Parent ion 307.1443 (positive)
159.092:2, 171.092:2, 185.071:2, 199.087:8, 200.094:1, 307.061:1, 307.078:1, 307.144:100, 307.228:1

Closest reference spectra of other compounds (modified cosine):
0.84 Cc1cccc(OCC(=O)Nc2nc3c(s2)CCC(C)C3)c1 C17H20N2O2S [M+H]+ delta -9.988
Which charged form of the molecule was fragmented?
[M+H]+
Neutral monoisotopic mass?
306.1368
Formulas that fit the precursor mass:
C19H18N2O2 (+0.6 ppm), C14H21F3N2S (-2.4 ppm), C13H24Cl2N4 (-2.5 ppm), C14H18F4N2O (+4.9 ppm); 18 CHNOPSFCl formulas within 5 ppm
Provide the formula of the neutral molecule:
C19H18N2O2
Looking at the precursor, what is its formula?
C19H19N2O2+
Putative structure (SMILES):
Cc1cccc(OCC(=O)Nc2cccc3nc(C)ccc23)c1
Instrument:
Orbitrap ID-X
Energy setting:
NCE 20%
